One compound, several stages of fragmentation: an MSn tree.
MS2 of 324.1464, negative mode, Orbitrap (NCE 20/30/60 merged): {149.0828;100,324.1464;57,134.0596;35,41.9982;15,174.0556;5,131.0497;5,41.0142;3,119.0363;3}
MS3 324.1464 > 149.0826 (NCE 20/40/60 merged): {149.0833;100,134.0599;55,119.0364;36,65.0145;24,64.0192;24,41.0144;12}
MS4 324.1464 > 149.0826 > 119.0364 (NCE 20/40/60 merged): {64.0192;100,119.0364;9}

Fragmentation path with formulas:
C17H18N5O2- -(C10H9NO2)-> C7H9N4- -(C2H6)-> C5H3N4-
ADDUCT	[M-H]-
FORMULA	C17H19N5O2
SMILES	CCc1nn(C)c2n[nH]c(NC(=O)C3CCc4cccc(O)c43)c12
NAME	N-{4-ethyl-6-methyl-1H,6H-[1,2]diazolo[3,4-c]pyrazol-3-yl}-7-hydroxy-2,3-dihydro-1H-indene-1-carboxamide
